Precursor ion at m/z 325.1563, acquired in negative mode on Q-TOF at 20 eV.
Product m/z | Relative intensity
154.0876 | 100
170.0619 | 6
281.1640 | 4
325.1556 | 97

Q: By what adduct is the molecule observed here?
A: [M-H]-
Q: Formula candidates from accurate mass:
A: C19H22N2O3 (+1.6 ppm), C17H27O4P (-3.4 ppm), C13H24F2N2O5 (-5.4 ppm), C12H19FN8O2 (+6.4 ppm), C15H28ClFO4 (-7.5 ppm); 39 CHNOPSFCl formulas within 10 ppm
Q: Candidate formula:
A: C19H22N2O3
Q: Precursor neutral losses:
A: CO2 (carbon dioxide) to 281.1640
Q: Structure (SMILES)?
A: O=C(O)C1C2CCCC2CN1C(=O)CCc1ccc2[nH]ccc2c1
Q: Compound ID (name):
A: 2-[3-(1H-indol-5-yl)propanoyl]-octahydrocyclopenta[c]pyrrole-1-carboxylic acid
